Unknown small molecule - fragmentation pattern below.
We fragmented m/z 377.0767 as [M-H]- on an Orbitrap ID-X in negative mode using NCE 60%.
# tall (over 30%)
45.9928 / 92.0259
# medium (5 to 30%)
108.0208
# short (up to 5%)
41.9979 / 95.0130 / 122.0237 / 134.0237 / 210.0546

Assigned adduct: [M-H]-. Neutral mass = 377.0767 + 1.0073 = 378.0840 Da.
5 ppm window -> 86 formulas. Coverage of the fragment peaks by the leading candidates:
C14H15N6O5P -0.5 ppm, 100%
C13H11FN8O5 +0.9 ppm, 100%
C20H14N2O6 -3.2 ppm, 100%
Fragment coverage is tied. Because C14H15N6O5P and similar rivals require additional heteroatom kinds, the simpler C20H14N2O6 is chosen (-3.2 ppm; RDBE 15).
What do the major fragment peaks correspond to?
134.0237 C7H4NO2-, loss of C13H9NO4
92.0259 C6H4O-, loss of C14H9N2O5
45.9928 NO2-, loss of C20H13NO4
41.9979 CNO-, loss of C19H13NO5; cyanate
Substructure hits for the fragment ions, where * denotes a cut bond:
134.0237 *Oc1ccc(NC(*)=O)cc1
92.0259 *Oc1ccccc1
Best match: O=C(Nc1ccc(Oc2ccccc2)cc1)c1cccc([N+](=O)[O-])c1C(=O)O [C20H14N2O6]
What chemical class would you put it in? Anilides
